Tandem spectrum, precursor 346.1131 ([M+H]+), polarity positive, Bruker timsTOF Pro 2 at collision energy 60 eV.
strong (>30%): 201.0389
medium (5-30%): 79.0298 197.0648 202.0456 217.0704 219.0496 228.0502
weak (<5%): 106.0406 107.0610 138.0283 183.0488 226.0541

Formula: C13H14F3N5O3
Suggested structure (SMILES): COC(=O)C(C)(C)NC(=O)c1cc(C)nc2nc(C(F)(F)F)nn12
